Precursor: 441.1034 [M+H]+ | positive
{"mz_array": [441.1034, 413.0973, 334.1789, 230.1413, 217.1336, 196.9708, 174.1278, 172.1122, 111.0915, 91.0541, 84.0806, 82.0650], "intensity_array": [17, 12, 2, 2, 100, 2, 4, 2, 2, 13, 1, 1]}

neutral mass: 440.0960
formula: C20H21BrN6O
diagnostic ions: 91.0541 = benzyl/tropylium
smiles: N(C(=O)c1nnn(-c2ccc(Br)cc2)n1)C1CCN(Cc2ccccc2)CC1
instrument: Orbitrap ID-X
collision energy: NCE 20%
